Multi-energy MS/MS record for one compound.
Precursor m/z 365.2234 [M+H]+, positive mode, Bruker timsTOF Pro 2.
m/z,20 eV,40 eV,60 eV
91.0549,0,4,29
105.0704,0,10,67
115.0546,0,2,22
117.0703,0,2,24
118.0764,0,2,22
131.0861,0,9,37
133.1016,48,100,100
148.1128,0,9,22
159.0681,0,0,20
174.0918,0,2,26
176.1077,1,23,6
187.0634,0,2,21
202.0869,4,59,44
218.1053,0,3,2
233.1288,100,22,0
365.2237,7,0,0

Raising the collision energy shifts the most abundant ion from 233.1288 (C13H17N2O2+) to 133.1016 (C10H13+).
FRAGMENTS	233.1288 C13H17N2O2+, 202.0869 C12H12NO2+, 187.0634 C11H9NO2+, 176.1077 C11H14NO+, 174.0918 C11H12NO+, 159.0681 C10H9NO+, 148.1128 C10H14N+, 133.1016 C10H13+
FORMULA	C23H28N2O2
NAME	N-[1-(2,5-dimethylphenyl)ethyl]-N,1,3,3-tetramethyl-2-oxo-2,3-dihydro-1H-indole-5-carboxamide
SMILES	Cc1ccc(C)c(C(C)N(C)C(=O)c2ccc3c(c2)C(C)(C)C(=O)N3C)c1
